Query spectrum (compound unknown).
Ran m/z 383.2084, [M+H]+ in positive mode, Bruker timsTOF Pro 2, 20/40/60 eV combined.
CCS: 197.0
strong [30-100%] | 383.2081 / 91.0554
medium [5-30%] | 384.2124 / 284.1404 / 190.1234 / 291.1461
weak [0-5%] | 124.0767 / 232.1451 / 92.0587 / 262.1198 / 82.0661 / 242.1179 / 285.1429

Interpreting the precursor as [M+H]+ gives M = 383.2084 - 1.0073, i.e. 382.2011 Da.
Mass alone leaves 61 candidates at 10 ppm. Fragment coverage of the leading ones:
C13H28ClFN8O2 +0.9 ppm, 87%
C12H28FN8O3P +1.4 ppm, 87%
C21H26N4O3 +1.7 ppm, 87%
C15H27N8O2P +4.4 ppm, 87%
C14H23FN10O2 +5.7 ppm, 87%
Equal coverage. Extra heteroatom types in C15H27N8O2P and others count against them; C21H26N4O3 stands (+1.7 ppm, RDBE 11).
Identify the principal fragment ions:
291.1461 C14H19N4O3+, loss of toluene (C7H8)
284.1404 C16H18N3O2+, loss of C5H9NO
190.1234 C12H16NO+, loss of C9H11N3O2
124.0767 C7H10NO+, loss of C14H17N3O2
91.0554 C7H7+, loss of C14H20N4O3; benzyl/tropylium
Which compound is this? 4-benzyl-2-{5-[1-(3,5-dimethyl-1,2-oxazol-4-yl)ethyl]-1,2,4-oxadiazol-3-yl}-5-methylmorpholine, C21H26N4O3, SMILES Cc1noc(C)c1C(C)c1nc(C2CN(Cc3ccccc3)C(C)CO2)no1.
